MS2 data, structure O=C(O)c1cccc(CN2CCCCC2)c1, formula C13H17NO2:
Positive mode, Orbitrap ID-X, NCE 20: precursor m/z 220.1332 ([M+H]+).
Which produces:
m/z;相対強度;帰属
220.133;1000;C13H18NO2+
174.127;38;C12H16N+
135.044;175;C8H7O2+
84.080;54;C5H10N+
